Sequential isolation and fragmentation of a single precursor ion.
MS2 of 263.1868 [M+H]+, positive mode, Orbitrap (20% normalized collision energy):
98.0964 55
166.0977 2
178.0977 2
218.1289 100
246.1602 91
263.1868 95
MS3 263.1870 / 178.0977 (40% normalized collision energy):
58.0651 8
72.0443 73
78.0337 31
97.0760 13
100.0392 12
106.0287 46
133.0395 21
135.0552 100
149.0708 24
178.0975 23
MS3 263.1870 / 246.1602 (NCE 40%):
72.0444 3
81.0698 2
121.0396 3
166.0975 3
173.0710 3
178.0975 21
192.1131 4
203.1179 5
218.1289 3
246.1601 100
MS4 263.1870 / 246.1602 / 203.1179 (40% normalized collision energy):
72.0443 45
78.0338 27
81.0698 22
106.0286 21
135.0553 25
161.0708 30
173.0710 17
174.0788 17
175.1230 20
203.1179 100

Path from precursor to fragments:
C14H23N4O+, minus C5H11N gives C9H12N3O+
C14H23N4O+, minus H3N gives C14H20N3O+, minus C2H5N gives C12H15N2O+
Assigned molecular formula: C14H22N4O. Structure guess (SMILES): CN(C)C(=O)c1ccc(N2CCC(CCN)C2)nc1. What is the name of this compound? 6-[3-(2-aminoethyl)pyrrolidin-1-yl]-N,N-dimethylpyridine-3-carboxamide.
